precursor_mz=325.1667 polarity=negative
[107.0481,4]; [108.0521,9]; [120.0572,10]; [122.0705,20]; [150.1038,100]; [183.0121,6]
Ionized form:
[M-H]-
Anyone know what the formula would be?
C18H22N4O2
Structure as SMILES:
Cn1c(CN2Cc3ccccc3C(C(=O)O)C2)nnc1C1CCC1
MS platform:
Bruker timsTOF Pro 2
Energy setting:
20/40/60 eV combined
Collision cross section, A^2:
201.2
